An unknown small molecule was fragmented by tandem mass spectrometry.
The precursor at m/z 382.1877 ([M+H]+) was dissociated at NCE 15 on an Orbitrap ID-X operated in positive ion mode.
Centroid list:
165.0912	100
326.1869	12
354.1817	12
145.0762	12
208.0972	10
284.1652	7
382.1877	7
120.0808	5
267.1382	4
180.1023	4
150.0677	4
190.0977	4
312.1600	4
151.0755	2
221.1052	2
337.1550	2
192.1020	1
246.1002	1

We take [M+H]+, so the intact neutral weighs 382.1877 - 1.0073 = 381.1804 Da.
Accurate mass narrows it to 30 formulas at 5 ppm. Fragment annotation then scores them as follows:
C12H25ClFN9O2 +0.1 ppm, 91%
C11H25FN9O3P +0.6 ppm, 92%
C20H23N5O3 +0.9 ppm, 100%
C13H29ClN7O2P -1.2 ppm, 91%
C17H24FN5O4 -2.1 ppm, 87%
C20H23N5O3 is favoured by the fragmentation data (+0.9 ppm; RDBE 12).
Formulas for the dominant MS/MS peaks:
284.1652 C18H22NO2+, loss of C2H2N4O
267.1382 C18H19O2+, loss of C2H5N5O
208.0972 C11H14NO3+, loss of C9H10N4
180.1023 C10H14NO2+, loss of C10H10N4O
165.0912 C10H13O2+, loss of C10H11N5O
150.0677 C9H10O2+, loss of C11H14N5O
120.0808 C8H10N+, loss of C12H14N4O3
Possible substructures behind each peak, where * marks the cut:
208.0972 *C(=O)NCCc1ccc(OC)c(OC)c1
180.1023 *NCCc1ccc(OC)c(OC)c1
165.0912 *CCc1ccc(OC)c(OC)c1
150.0677 *Cc1ccc(OC)c(OC)c1
Solution: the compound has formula C20H23N5O3 and SMILES COc1ccc(CCNC(=O)C(Cc2ccccc2)n2cnnn2)cc1OC.
